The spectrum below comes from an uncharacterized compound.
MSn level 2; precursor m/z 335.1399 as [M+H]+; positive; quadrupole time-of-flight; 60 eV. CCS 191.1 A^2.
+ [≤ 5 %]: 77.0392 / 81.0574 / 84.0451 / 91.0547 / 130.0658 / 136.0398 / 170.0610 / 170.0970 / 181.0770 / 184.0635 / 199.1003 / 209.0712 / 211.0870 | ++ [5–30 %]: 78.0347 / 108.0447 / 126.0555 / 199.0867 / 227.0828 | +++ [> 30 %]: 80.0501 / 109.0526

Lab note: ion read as [M+H]+, so M = 335.1399 - 1.0073 = 334.1326 Da.
My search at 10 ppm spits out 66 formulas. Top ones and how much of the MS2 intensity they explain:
C17H19FN2O4 -0.8 ppm, 99%
C11H20FN6O3P +2.3 ppm, 100%
C20H18N2O3 +2.6 ppm, 100%
C10H16F2N8O3 +3.8 ppm, 100%
C14H19N6O2P +5.7 ppm, 100%
Fragment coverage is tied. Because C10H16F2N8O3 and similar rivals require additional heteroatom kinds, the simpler C20H18N2O3 is chosen (+2.6 ppm; RDBE 13).
Formulas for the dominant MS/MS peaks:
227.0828 C13H11N2O2+, loss of C7H8O
199.0867 C12H11N2O+, loss of C8H8O2
109.0526 C6H7NO+, loss of C14H12NO2
108.0447 C6H6NO+, loss of C14H13NO2
81.0574 C5H7N+, loss of C15H12NO3
80.0501 C5H6N+, loss of C15H13NO3
78.0347 C5H4N+, loss of C15H15NO3
Explained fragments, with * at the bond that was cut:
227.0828 *c1ccc(NC(=O)c2ccn(C)c(=O)c2)cc1
109.0526 *c1ccn(C)c(=O)c1
108.0447 *c1ccn(C)c(=O)c1
The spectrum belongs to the C20H18N2O3 compound Cc1ccc(Oc2ccc(NC(=O)c3ccn(C)c(=O)c3)cc2)cc1.
